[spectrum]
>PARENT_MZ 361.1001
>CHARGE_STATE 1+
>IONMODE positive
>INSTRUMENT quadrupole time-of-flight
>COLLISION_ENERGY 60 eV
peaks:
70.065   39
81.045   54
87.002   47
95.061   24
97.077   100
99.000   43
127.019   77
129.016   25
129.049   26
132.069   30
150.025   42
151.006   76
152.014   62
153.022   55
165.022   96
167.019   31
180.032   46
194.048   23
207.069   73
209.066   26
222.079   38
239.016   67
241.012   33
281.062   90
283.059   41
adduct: [M+H]+
formula: C16H17ClN6S
smiles: Clc1cccc(-n2c(SCc3cn[nH]c3)nnc2N2CCCC2)c1
